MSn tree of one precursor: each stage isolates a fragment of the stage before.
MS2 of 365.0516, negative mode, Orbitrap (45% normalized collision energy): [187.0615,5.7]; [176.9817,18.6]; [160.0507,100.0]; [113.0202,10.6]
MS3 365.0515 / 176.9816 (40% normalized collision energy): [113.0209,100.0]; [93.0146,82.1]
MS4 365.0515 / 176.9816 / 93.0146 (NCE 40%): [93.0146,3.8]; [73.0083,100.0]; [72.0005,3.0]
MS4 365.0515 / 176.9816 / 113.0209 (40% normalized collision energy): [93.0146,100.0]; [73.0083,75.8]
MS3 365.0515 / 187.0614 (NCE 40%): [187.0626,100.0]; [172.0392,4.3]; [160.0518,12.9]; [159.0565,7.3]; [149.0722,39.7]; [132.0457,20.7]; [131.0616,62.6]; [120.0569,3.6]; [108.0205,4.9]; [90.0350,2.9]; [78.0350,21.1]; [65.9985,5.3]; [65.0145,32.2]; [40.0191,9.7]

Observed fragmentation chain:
C15H11F2N4O3S-, minus C6H4F2O2S gives C9H7N4O-
- Ion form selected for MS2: [M-H]-
- Predicted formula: C15H12F2N4O3S
- Identify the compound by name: 7-[(3,5-difluorophenyl)sulfonyl]-5,6,7,8-tetrahydropyrazolo[1,5-a]pyrido[4,3-d]pyrimidin-9(1H)-one
- Candidate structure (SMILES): N1(S(=O)(=O)c2cc(F)cc(F)c2)CCc2nc3cc[nH]n3c(=O)c2C1
